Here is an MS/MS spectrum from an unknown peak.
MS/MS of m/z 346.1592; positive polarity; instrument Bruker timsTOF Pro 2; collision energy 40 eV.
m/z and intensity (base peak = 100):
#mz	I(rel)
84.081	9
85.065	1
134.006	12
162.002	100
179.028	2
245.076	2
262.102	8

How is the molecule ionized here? [M+H]+
Give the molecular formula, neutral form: C18H23N3O2S
Assigned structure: CC(C)CC(=O)N1CCC(NC(=O)c2ccc3ncsc3c2)CC1
